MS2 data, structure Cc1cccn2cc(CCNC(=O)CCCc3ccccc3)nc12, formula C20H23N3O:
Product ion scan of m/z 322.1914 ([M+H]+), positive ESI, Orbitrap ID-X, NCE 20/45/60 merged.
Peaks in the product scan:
major (30-100%): 159.0914 [C10H11N2+], 322.1911 [C20H24N3O+]
moderate (5-30%): 91.0539 [C7H7+], 147.0915 [C9H11N2+], 176.1181 [C10H14N3+]
minor (0-5%): 129.0696 [C10H9+], 173.1075, 195.0807, 223.0751
